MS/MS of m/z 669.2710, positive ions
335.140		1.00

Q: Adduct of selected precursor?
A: [2M+H]+
Q: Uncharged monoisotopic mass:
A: 334.1317
Q: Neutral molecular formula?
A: C20H18N2O3
Q: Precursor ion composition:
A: C40H37N4O6+
Q: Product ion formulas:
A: 335.140 C20H19N2O3+
Q: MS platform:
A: Bruker timsTOF Pro 2
Q: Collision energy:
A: 20 eV
Q: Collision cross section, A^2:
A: 249.2
